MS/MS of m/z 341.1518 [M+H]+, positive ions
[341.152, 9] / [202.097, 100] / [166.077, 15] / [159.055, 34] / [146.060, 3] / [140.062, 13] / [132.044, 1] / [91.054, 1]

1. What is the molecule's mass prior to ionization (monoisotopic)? 340.1448
2. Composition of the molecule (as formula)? C17H17FN6O
3. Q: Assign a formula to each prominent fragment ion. 202.097 C11H12N3O+, 166.077 C8H9FN3+, 159.055 C9H7N2O+, 140.062 C6H7FN3+
4. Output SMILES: Cn1c(N2CCN(c3ncc(F)cn3)CC2)nc2ccccc2c1=O
5. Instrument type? Orbitrap ID-X
6. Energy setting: NCE 45%
